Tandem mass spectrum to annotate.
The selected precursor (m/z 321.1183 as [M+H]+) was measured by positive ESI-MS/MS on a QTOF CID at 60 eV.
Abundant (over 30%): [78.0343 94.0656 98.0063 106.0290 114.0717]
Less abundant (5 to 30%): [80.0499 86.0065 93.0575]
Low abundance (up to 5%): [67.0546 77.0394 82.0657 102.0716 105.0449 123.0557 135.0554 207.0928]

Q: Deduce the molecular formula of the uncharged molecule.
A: C15H17FN4OS
Q: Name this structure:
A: N-{[(2S,4S)-4-fluoro-1-[(1,3-thiazol-2-yl)methyl]pyrrolidin-2-yl]methyl}pyridine-4-carboxamide
Q: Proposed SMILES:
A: O=C(NCC1CC(F)CN1Cc1nccs1)c1ccncc1
